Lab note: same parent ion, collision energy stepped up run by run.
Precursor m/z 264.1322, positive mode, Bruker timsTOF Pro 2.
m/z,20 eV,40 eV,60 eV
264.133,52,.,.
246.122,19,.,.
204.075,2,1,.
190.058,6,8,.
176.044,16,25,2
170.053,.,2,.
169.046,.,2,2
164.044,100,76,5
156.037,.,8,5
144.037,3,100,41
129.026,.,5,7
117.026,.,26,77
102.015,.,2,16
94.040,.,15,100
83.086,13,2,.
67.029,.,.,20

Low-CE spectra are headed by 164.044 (C5H5F3N3+); high-CE spectra are headed by 94.040 (C4H4N3+).
What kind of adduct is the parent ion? [M+H]+. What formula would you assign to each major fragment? 246.122 C11H15F3N3+, 176.044 C6H5F3N3+, 164.044 C5H5F3N3+, 144.037 C5H4F2N3+, 94.040 C4H4N3+, 83.086 C6H11+. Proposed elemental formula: C11H16F3N3O. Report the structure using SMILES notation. CC(C)CC(CO)Nc1nccc(C(F)(F)F)n1.
